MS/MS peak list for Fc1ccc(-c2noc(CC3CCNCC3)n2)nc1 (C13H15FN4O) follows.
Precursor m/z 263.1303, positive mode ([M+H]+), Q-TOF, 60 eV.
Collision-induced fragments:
strong (>30%): 82.066 96.025
medium (5-30%): 80.050 76.019 138.047 123.036
weak (<5%): 83.050 81.058 75.011 67.043 77.039 96.082
Ion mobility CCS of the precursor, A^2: 157.6
